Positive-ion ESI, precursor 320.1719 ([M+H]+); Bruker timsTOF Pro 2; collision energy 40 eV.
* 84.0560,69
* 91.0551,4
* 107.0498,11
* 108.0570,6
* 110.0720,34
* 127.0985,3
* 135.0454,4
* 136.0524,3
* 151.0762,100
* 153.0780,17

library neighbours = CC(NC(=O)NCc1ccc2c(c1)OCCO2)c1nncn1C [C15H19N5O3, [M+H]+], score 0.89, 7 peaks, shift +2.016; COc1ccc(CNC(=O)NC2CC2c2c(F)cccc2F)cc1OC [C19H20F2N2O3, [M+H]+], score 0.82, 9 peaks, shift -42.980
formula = C15H21N5O3
smiles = COc1ccc(CNC(=O)NC(C)c2nncn2C)cc1OC
